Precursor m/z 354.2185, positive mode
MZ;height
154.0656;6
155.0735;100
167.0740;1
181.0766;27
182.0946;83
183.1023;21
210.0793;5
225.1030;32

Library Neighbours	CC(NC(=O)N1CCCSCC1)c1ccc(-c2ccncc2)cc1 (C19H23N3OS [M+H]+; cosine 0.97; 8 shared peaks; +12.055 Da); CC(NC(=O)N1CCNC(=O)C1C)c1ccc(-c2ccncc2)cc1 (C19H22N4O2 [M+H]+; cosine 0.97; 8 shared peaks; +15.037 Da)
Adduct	[M+H]+
Formula	C21H27N3O2
Fragments	225.1030 C14H13N2O+; 210.0793 C13H10N2O+; 181.0766 C12H9N2+; 155.0735 C11H9N+; 154.0656 C11H8N+
Groups	methoxy, urea, benzene ring, pyridine, piperidine
Smiles	c1cc(-c2ccc(C(C)NC(=O)N3CCC(OC)CC3C)cc2)ccn1
Instrument	Bruker timsTOF Pro 2
Collision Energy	60 eV
Ccs	203.3
